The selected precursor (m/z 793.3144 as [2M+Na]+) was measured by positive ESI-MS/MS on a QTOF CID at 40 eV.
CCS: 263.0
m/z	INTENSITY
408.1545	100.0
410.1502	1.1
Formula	C20H23N3O5
Rdbe	11
